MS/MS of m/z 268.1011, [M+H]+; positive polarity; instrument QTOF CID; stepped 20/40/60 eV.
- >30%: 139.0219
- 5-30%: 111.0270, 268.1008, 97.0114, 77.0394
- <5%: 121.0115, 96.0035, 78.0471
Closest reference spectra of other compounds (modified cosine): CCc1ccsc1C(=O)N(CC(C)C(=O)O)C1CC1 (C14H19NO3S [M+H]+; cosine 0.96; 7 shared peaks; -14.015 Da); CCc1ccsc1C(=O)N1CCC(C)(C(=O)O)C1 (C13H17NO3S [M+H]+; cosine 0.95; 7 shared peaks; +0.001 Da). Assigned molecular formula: C13H17NO3S. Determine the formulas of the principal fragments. 139.0219 C7H7OS+, 111.0270 C6H7S+, 97.0114 C5H5S+. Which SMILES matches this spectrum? CCc1ccsc1C(=O)N1CCC(C(=O)O)CC1.
